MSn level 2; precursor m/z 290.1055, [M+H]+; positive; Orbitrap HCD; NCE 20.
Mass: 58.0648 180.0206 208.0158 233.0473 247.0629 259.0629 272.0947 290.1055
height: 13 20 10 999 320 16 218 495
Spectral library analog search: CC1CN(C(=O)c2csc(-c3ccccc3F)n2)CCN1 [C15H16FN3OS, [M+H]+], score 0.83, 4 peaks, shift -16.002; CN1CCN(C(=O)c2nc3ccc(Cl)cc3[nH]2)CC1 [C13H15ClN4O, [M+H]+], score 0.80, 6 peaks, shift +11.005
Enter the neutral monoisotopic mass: 289.0982
Which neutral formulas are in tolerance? C15H16ClN3O (+0.1 ppm), C7H20ClN5O3S (+2.4 ppm), C9H17F2NO7 (+3.2 ppm), C11H17FN3O3P (-3.2 ppm); 15 CHNOPSFCl formulas within 5 ppm
What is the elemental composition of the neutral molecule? C15H16ClN3O
Precursor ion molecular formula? C15H17ClN3O+
What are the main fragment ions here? 272.0947 C15H15ClN3+, 247.0629 C13H12ClN2O+, 233.0473 C12H10ClN2O+
Neutral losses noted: H2O (water) to 272.0947
Annotated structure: CN1CCN(C(=O)c2cc(Cl)c3ccccc3n2)CC1
